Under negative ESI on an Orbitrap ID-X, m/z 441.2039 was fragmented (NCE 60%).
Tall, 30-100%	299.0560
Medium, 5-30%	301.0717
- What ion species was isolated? [M-H]-
- Give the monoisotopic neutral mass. 442.2117
- Determine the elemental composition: C25H26N6O2
- Give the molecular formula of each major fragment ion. 301.0717 C17H9N4O2-; 299.0560 C17H7N4O2-
- Substructures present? methoxy; tertiary amine; aniline nitrogen; urea; benzene ring; pyrrolidine; pyrimidine
- Structure, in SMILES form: C#Cc1cccc(Nc2ncnc3cc(OC)c(NC(=O)N4CC5CCN(C)C5C4)cc23)c1
- Identify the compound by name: Theliatinib
